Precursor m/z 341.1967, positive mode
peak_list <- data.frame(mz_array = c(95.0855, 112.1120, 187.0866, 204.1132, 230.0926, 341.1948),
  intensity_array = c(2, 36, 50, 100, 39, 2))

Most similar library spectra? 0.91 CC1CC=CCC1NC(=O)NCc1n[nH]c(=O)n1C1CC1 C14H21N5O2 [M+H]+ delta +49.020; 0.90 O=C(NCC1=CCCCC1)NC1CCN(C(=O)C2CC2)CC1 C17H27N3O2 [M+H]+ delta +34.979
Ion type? [M+H]+
Composition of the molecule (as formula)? C19H24N4O2
Parent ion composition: C19H25N4O2+
Identify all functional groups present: urea, benzene ring
Which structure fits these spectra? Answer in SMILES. c1(=O)c2ccccc2cnn1CC(C)NC(=O)NC1CC2CCC1C2
MS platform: Orbitrap ID-X
Which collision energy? 20% (normalized)
